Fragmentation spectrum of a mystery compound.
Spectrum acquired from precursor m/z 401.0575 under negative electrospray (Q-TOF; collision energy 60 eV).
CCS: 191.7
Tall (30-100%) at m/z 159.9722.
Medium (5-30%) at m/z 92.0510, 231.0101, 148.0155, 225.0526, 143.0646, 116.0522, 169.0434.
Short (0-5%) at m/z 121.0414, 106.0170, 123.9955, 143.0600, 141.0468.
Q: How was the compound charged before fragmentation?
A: [M-H]-
Q: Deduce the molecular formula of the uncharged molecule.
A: C19H16Cl2N4O2
Q: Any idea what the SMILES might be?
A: CN(CC(=O)Nc1ccc(Cl)c(Cl)c1)C(=O)c1cnn(-c2ccccc2)c1
